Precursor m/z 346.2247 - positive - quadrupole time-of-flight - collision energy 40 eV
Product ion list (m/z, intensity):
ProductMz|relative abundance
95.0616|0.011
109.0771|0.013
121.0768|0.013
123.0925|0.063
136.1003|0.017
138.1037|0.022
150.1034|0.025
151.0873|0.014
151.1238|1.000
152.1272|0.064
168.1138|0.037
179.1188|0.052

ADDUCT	[M+H]+
FORMULA	C18H27N5O2
GROUPS	amide; pyrazole
SMILES	CCc1nn(C)c(CC)c1CC(=O)NC1CCOC1c1cnn(C)c1
